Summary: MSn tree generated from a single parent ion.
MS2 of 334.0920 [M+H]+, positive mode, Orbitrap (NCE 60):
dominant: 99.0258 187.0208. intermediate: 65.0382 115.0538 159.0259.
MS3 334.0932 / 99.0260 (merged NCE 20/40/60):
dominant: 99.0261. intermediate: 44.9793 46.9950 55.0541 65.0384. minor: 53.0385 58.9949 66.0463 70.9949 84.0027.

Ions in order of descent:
C17H20NO2S2+, minus C12H13NO2S gives C5H7S+
Empirical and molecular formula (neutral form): C17H19NO2S2. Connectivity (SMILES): COC1(CNC(=O)c2ccc(-c3ccsc3)cc2)CCSC1.
